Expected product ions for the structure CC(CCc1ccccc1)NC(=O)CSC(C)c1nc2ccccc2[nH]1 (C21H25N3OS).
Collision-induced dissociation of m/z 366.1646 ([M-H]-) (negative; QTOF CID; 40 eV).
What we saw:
| m/z | rel. int. | ion |
|---|---|---|
| 175.033 | 100 | C9H7N2S- |
| 222.096 | 44 | C12H16NOS- |
| 143.061 | 31 | C9H7N2- |
| 157.077 | 9 |  |
| 221.088 | 8 | C12H15NOS- |
| 141.046 | 7 |  |
| 183.055 | 5 |  |
| 72.975 | 5 | C2HOS- |
| 117.046 | 3 | C7H5N2- |
Ion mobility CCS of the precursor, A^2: 189.4
